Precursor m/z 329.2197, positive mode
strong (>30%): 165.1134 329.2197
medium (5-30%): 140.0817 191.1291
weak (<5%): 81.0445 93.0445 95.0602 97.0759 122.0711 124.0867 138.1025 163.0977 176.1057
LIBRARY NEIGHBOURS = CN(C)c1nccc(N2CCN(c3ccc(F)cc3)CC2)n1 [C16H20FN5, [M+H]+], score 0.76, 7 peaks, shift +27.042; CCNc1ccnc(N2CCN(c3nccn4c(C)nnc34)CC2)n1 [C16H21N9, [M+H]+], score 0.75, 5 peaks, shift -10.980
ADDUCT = [M+H]+
FORMULA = C16H24N8
PRECURSOR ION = C16H25N8+
FRAGMENTS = 191.1291 C10H15N4+, 165.1134 C8H13N4+
SMILES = CN(C)c1ccnc(N2CCN(c3nccc(N(C)C)n3)CC2)n1
INSTRUMENT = Orbitrap ID-X
COLLISION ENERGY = NCE 20/45/60 merged
